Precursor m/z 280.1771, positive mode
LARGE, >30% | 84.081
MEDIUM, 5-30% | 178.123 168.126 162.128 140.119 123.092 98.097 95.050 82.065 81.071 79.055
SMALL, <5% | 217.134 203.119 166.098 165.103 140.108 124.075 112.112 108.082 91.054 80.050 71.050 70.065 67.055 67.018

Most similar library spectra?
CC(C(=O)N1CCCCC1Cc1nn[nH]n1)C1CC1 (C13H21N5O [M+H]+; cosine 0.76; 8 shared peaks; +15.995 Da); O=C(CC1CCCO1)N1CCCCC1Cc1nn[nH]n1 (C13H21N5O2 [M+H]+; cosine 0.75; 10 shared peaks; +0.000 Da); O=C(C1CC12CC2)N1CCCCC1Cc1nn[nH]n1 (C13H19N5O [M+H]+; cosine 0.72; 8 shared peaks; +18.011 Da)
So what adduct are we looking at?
[M+H]+
Elemental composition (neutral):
C13H21N5O2
Which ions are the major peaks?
168.126 C7H14N5+, 95.050 C6H7O+, 84.081 C5H10N+
Best-matching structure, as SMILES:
O=C(CC1(O)CCC1)N1CCCCC1Cc1nn[nH]n1
MS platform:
Bruker timsTOF Pro 2
Energy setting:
40 eV
CCS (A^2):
161.9
